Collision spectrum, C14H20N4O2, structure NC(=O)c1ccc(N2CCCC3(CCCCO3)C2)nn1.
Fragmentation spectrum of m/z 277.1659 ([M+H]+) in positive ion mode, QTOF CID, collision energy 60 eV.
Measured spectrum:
77.039	100	C6H5+
79.030	60	C4H3N2+
79.055	48	C6H7+
80.051	31	C5H6N+
89.039	36
91.055	100	C7H7+
94.066	22	C6H8N+
96.081	58	C6H10N+
103.055	26
104.052	22
115.055	34
117.058	37
118.066	29
130.066	71
132.066	40
143.074	26
144.082	40
146.072	41	C8H8N3+
151.062	28	C6H7N4O+
CCS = 164.9
